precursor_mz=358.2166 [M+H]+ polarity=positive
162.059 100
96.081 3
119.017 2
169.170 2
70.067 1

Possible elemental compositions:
C17H31N3O3S (+2.0 ppm), C18H24FN7 (+4.5 ppm), C15H28FN7S (-5.0 ppm), C14H27N7O4 (-8.8 ppm); 37 CHNOPSFCl formulas within 10 ppm
MolecularFormula:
C17H31N3O3S
For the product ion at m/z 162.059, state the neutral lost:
C11H20N2O
Propose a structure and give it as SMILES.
O=S1(=O)CCC(N(C)CC(=O)N2CCCN(CC3CCC3)CC2)C1
Instrument:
Bruker timsTOF Pro 2
Collision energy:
60 eV
CCS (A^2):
178.7
